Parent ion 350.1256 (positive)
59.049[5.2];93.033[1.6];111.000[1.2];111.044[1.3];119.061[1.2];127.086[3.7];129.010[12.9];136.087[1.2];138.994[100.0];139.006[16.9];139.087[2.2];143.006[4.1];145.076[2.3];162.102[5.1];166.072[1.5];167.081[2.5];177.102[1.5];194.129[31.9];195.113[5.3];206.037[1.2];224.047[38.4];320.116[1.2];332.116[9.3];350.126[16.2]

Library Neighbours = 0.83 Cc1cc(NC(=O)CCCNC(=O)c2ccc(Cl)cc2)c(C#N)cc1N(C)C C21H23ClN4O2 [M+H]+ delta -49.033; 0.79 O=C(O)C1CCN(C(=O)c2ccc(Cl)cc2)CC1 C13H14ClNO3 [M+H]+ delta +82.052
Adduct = [M+H]+
Neutral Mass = 349.1193
Formula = C17H20ClN3O3
Precursor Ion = C17H21ClN3O3+
Fragments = 332.116 C17H19ClN3O2+; 224.047 C11H11ClNO2+; 195.113 C10H15N2O2+; 194.129 C10H16N3O+; 162.102 C9H12N3+; 138.994 C7H4ClO+; 127.086 C6H11N2O+; 59.049 C3H7O+
Rdbe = 9
Smiles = COCCn1cc(C2OCCC2NC(=O)c2ccc(Cl)cc2)cn1
Instrument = Orbitrap ID-X
Collision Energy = NCE 20/30/60 merged
